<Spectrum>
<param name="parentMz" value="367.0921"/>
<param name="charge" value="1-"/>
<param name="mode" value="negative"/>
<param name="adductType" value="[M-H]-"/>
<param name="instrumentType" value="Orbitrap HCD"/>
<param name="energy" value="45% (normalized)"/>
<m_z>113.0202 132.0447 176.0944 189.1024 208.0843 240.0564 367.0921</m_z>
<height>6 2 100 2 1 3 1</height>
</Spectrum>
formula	C17H18F2N2O3S
smiles	CN(C)C(=O)Cc1ccc(NS(=O)(=O)Cc2cc(F)cc(F)c2)cc1
